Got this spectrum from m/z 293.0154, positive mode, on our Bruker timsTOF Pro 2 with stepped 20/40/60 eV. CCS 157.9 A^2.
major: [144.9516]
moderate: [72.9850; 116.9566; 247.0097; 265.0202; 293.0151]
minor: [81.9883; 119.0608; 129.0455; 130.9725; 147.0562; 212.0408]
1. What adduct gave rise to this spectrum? [M+H]+
2. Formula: C13H9ClN2O2S
3. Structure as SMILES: O=C1CN(C(=O)c2sccc2Cl)c2ccccc2N1
